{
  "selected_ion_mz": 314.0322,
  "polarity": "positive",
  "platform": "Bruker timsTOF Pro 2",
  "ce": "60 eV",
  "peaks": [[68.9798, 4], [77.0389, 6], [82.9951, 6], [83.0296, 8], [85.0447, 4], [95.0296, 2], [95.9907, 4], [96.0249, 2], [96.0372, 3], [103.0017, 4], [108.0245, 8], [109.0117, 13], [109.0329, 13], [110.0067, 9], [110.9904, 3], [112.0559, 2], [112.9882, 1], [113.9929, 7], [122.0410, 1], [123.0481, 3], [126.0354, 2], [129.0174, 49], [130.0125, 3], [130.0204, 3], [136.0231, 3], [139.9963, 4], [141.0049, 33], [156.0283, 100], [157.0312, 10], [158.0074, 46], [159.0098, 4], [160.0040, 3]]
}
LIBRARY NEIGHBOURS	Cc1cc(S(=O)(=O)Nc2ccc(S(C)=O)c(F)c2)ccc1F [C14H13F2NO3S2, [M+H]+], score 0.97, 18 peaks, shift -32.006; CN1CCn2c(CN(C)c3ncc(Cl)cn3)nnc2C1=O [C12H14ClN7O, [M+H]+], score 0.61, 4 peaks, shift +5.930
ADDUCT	[M+H]+
FORMULA	C13H12FNO3S2
GROUPS	aniline nitrogen, sulfonamide, benzene ring, aryl fluoride
SMILES	CS(=O)c1ccc(NS(=O)(=O)c2ccccc2)cc1F
